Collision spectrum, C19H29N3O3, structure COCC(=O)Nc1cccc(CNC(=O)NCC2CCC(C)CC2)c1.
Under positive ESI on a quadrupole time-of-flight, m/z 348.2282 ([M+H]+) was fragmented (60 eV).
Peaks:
91.055|100; 118.066|98; 69.070|95; 135.068|82; 106.066|79; 110.073|65; 107.074|64; 120.082|53
CCS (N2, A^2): 188.0
